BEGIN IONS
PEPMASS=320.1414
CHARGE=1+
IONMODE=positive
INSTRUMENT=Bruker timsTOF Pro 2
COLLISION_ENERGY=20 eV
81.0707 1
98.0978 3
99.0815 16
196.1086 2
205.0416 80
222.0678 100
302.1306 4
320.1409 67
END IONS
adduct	[M+H]+
neutral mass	319.1332
precursor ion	C16H19FN3O3+
fragments	302.1306 C16H17FN3O2+; 222.0678 C10H9FN3O2+; 205.0416 C10H6FN2O2+; 99.0815 C6H11O+
neutral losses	H2O (water) to 302.1306
formula	C16H18FN3O3
rdbe	9
groups	amide; phenol; benzene ring; pyrazole; aryl fluoride
smiles	Oc1cn(-c2ccccc2F)nc1C(=O)NCC1(C)CCCO1
name	1-(2-fluorophenyl)-4-hydroxy-N-[(2-methyloxolan-2-yl)methyl]-1H-pyrazole-3-carboxamide
